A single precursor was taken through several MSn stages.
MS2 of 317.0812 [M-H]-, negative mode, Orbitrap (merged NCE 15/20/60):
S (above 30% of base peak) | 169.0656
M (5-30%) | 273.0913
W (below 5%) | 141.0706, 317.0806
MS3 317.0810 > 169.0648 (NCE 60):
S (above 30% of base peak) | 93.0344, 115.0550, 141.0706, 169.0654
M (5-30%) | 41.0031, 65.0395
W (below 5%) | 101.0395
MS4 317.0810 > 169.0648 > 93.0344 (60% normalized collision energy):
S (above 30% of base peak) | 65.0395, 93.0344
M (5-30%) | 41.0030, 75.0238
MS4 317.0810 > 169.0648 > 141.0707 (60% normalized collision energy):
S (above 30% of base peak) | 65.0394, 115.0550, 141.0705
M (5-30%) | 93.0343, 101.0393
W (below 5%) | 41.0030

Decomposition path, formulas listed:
C20H13O4- -(C8H4O3)-> C12H9O- -(C6H4)-> C6H5O-
C20H13O4- -(C8H4O3)-> C12H9O- -(CO)-> C11H9-
Formula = C20H14O4
Class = Benzene and substituted derivatives / Benzophenones
Name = Fendizoic acid
Smiles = O=C(O)c1ccccc1C(=O)c1ccc(O)c(-c2ccccc2)c1
